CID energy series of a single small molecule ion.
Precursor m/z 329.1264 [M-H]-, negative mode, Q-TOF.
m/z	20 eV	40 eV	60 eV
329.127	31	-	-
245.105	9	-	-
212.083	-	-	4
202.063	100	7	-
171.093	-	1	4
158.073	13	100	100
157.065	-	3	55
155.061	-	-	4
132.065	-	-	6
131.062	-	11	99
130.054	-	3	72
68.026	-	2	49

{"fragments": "158.073 C9H8N3-; 157.065 C11H9O-; 68.026 C2H2N3-", "formula": "C16H18N4O4", "name": "2-{4-[2-methyl-4-(1H-1,2,4-triazol-1-yl)benzoyl]morpholin-2-yl}acetic acid", "smiles": "O1CCN(C(=O)c2ccc(-n3cncn3)cc2C)CC1CC(=O)O"}
